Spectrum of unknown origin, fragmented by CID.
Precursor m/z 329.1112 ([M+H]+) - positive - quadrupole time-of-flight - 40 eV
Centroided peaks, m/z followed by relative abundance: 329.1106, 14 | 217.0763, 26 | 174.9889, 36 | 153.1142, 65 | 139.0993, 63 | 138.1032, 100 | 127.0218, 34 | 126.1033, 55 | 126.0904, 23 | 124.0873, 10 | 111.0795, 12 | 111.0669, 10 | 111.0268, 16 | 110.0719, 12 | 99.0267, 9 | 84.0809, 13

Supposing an [M+H]+ ion, M works out to 329.1112 - 1.0073 = 328.1039 Da.
Formula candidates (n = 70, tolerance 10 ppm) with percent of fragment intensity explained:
C10H21FN4O3S2 0.0 ppm, 100%
C11H14F2N8S +2.8 ppm, 100%
C13H20N4O2S2 +3.5 ppm, 100%
Peak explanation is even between C13H20N4O2S2 and C11H14F2N8S. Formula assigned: C13H20N4O2S2 (+3.5 ppm, RDBE 6).
Annotated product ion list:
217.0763 C7H13N4O2S+, loss of C6H8S
174.9889 C6H7O2S2+, loss of C7H14N4
153.1142 C7H13N4+, loss of C6H8O2S2
139.0993 C6H11N4+, loss of C7H10O2S2
138.1032 C7H12N3+, loss of C6H9NO2S2
126.1033 C6H12N3+, loss of C7H9NO2S2
111.0268 C6H7S+, loss of C7H14N4O2S
Fragment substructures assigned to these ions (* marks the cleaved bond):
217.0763 *S(=O)(=O)NCc1nnc(C(C)C)n1C
174.9889 *S(=O)(=O)c1cc(C)c(C)s1
153.1142 *NCc1nnc(C(C)C)n1C
138.1032 *Cc1nnc(C(C)C)n1C
The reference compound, Cc1cc(S(=O)(=O)NCc2nnc(C(C)C)n2C)sc1C, has the formula C13H20N4O2S2.
